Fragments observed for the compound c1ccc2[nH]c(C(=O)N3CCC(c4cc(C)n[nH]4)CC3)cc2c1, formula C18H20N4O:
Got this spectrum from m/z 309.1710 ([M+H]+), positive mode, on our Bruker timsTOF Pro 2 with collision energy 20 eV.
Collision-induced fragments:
ABUNDANT (over 30%) at m/z 166.135 192.114.
LESS ABUNDANT (5 to 30%) at m/z 144.045 309.173.
LOW ABUNDANCE (up to 5%) at m/z 149.108.
